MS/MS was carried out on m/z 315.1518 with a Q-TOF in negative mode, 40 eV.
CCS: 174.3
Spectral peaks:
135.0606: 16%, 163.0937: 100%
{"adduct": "[M-H]-", "formula": "C18H21FN2O2", "smiles": "Cc1noc(C)c1CNC(=O)C1(c2cccc(F)c2)CCCC1", "name": "N-[(3,5-dimethyl-1,2-oxazol-4-yl)methyl]-1-(3-fluorophenyl)cyclopentane-1-carboxamide"}
